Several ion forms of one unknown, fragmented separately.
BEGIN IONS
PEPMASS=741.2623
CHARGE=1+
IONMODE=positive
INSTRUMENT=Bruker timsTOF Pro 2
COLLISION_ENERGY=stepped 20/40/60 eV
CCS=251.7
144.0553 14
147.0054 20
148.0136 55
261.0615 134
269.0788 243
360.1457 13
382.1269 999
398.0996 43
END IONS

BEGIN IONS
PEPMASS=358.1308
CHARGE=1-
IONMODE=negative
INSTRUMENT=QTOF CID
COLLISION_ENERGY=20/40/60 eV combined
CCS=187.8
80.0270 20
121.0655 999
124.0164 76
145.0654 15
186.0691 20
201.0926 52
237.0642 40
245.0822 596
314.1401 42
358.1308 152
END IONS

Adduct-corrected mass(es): 359.1365 from 741.2623 as [2M+Na]+; 359.1381 from 358.1308 as [M-H]-.
Formula	C19H21NO6
Fragments	from the [2M+Na]+ precursor, 382.1269 C19H21NNaO6+
Smiles	OC(=O)C1COCCN1C(=O)c1ccc(COc2ccc(C)cc2C)o1
